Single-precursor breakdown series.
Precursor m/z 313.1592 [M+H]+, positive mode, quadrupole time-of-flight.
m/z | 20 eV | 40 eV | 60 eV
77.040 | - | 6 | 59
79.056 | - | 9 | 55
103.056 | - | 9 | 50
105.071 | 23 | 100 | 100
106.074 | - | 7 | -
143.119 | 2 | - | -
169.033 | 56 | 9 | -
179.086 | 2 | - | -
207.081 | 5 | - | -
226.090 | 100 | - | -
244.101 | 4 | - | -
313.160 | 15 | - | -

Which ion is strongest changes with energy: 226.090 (C11H16NO2S+) at the low end, 105.071 (C8H9+) at the high end.
Label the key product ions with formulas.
226.090 C11H16NO2S+, 169.033 C8H9O2S+, 105.071 C8H9+, 103.056 C8H7+, 77.040 C6H5+
Molecular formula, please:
C15H24N2O3S
Report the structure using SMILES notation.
CCN(CC(=O)NC(C)C)S(=O)(=O)c1ccc(C)cc1C
